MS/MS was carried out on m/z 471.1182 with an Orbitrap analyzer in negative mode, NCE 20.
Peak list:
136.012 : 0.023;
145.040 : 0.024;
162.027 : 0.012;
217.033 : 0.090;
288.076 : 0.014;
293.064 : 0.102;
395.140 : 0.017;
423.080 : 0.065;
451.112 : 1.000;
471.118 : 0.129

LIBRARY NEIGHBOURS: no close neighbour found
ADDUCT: [M-H]-
CANDIDATE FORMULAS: C14H17F5N8O5 (+2.7 ppm), C13H27F2N2O12P (-3.2 ppm), C22H16F4N6O2 (-3.4 ppm), C20H26FN2O6PS (+4.6 ppm), C18H28Cl2F2N4O2S (-4.9 ppm); 197 CHNOPSFCl formulas within 5 ppm
FORMULA: C22H16F4N6O2
GROUPS: amide, benzene ring, trifluoromethyl, aryl fluoride
SMILES: O=C(c1cc(Cc2n[nH]c(=O)c3ccccc23)ccc1F)N1CCn2nc(C(F)(F)F)nc2C1
NAME: Fluzoparib
